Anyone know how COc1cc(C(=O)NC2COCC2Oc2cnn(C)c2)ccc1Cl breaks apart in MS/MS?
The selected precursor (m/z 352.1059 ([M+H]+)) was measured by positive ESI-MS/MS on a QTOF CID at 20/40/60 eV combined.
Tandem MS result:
#mass,intensity,ion
77.0385,12,C6H5+
95.0608,2,C5H7N2+
111.0016,8,C6H4Cl+
113.0158,4,C6H6Cl+
125.9873,14,
128.0015,2,
141.0104,11,
149.0709,3,
167.0797,3,
169.0059,100,C8H6ClO2+
352.1063,20,
Ion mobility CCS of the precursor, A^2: 181.1
